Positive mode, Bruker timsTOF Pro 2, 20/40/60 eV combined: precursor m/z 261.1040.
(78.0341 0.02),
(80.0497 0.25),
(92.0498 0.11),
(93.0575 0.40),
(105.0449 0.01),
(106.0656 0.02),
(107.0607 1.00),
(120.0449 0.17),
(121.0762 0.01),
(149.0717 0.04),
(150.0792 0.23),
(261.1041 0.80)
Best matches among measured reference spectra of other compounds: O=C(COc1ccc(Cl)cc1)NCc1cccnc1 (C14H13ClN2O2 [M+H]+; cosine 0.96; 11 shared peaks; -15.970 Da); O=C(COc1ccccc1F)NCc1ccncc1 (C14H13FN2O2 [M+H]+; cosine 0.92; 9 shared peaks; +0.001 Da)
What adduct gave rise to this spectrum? [M+H]+
Q: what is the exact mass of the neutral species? 260.0961
Possible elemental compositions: C16H17ClO (-0.3 ppm), C14H13FN2O2 (+2.4 ppm), C13H18ClFO2 (-4.7 ppm), C11H17ClF4 (+4.7 ppm), C9H16N4O3S (+9.3 ppm); 22 CHNOPSFCl formulas within 10 ppm
Neutral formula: C14H13FN2O2
Composition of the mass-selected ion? C14H14FN2O2+
Give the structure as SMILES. O=C(COc1ccc(F)cc1)NCc1cccnc1
